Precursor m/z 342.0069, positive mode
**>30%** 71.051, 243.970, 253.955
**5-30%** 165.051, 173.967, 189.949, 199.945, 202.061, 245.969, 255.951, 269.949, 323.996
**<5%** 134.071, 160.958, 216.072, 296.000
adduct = [M+H]+
formula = C10H11BrF3N3O2
precursor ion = C10H12BrF3N3O2+
groups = amide; pyrazole; trifluoromethyl; aryl bromide
smiles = O=C(Nc1nn(CC(F)(F)F)cc1Br)C1CCCO1
name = N-[4-bromo-1-(2,2,2-trifluoroethyl)-1H-pyrazol-3-yl]oxolane-2-carboxamide
instrument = Bruker timsTOF Pro 2
collision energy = 40 eV
ccs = 159.8
